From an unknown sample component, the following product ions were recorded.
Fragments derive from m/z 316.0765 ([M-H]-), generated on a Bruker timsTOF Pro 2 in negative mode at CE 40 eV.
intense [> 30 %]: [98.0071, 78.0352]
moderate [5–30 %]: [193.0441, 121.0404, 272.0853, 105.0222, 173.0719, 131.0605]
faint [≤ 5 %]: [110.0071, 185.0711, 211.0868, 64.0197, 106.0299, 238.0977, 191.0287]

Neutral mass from [M-H]-: 316.0765 + 1.0073 = 317.0838 Da.
10 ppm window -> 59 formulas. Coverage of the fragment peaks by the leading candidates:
C15H15N3O3S +1.1 ppm, 100%
C12H16FN3O4S -2.5 ppm, 100%
C9H16N7O2PS +4.4 ppm, 100%
Equal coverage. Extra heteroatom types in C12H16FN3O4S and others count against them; C15H15N3O3S stands (+1.1 ppm, RDBE 10).
Peak-by-peak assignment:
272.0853 C14H14N3OS-, loss of carbon dioxide (CO2)
193.0441 C9H9N2OS-, loss of C6H5NO2
121.0404 C6H5N2O-, loss of C9H9NO2S
98.0071 C4H4NS-, loss of C11H10N2O3
78.0352 C5H4N-, loss of C10H10N2O3S
In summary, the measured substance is Cc1cnc(C(NC(=O)c2cccc(C(=O)O)n2)C2CC2)s1, of composition C15H15N3O3S.
